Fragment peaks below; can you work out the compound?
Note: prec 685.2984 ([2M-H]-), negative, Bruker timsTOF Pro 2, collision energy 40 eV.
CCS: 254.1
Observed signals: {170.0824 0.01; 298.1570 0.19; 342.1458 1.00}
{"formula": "C18H21N3O4", "name": "(3aS,7aS)-2-[2-(1H-1,3-benzodiazol-1-yl)propanoyl]-octahydropyrano[3,4-c]pyrrole-7a-carboxylic acid", "smiles": "c1ccc2ncn(C(C)C(=O)N3CC4COCCC4(C(=O)O)C3)c2c1"}
